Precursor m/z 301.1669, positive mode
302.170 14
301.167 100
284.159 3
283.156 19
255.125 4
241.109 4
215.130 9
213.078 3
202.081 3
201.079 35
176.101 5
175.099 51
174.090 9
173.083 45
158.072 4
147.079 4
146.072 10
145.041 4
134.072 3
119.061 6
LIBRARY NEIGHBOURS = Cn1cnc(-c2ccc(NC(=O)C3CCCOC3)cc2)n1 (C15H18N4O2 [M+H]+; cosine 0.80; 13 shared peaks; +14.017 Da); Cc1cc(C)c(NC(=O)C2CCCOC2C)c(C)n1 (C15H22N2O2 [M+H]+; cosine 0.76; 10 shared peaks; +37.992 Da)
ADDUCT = [M+H]+
CANDIDATE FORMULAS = C14H25N2O3P (-2.2 ppm), C16H20N4O2 (+3.3 ppm), C15H24O6 (+7.8 ppm), C13H24N4O2S (-7.9 ppm); 24 CHNOPSFCl formulas within 10 ppm
FORMULA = C16H20N4O2
FRAGMENTS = 283.156 C16H19N4O+, 255.125 C14H15N4O+, 241.109 C13H13N4O+, 215.130 C12H15N4+, 201.079 C10H9N4O+, 175.099 C9H11N4+, 173.083 C9H9N4+, 146.072 C8H8N3+
SMILES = CCC1OCCC1C(=O)Nc1ccc(-c2ncn(C)n2)cc1
NAME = rac-(2R,3S)-2-ethyl-N-[4-(1-methyl-1H-1,2,4-triazol-3-yl)phenyl]oxolane-3-carboxamide
INSTRUMENT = Bruker timsTOF Pro 2
COLLISION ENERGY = 20/40/60 eV combined
CCS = 182.9
